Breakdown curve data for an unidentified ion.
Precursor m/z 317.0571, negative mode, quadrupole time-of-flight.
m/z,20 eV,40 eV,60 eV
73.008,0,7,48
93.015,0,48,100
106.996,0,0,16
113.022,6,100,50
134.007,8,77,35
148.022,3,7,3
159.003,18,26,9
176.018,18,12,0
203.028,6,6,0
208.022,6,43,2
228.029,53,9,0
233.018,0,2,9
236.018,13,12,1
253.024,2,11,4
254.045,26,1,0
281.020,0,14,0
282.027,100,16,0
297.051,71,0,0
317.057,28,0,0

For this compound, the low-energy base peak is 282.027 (C15H7FN2OS-) and the high-energy base peak is 93.015 (C6H2F-).
adduct	[M-H]-
formula	C16H12F2N2OS
smiles	CC(NC(=O)c1ccc2ncsc2c1)c1cccc(F)c1F
